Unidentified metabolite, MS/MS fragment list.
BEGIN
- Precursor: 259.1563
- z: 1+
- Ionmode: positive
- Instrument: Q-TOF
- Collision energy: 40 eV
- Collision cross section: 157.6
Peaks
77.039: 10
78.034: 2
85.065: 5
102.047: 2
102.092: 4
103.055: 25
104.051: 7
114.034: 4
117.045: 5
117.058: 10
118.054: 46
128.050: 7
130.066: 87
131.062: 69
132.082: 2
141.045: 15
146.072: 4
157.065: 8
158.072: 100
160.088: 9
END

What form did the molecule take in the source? [M+H]+
What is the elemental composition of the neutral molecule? C14H18N4O
Deduced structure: c1cncc(-c2n[nH]cc2CNC2CCCOC2)c1
